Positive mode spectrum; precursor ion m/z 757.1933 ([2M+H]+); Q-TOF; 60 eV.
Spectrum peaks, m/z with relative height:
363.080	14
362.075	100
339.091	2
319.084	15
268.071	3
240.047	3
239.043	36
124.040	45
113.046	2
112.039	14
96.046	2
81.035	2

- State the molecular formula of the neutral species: C17H13F3N4O3
- Functional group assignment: amide, benzene ring, furan, pyrazole, trifluoromethyl
- Tentative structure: NC(=O)c1ccc(CNC(=O)c2cccc(-n3ccc(C(F)(F)F)n3)c2)o1
- Compound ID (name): 5-[({3-[3-(trifluoromethyl)-1H-pyrazol-1-yl]phenyl}formamido)methyl]furan-2-carboxamide
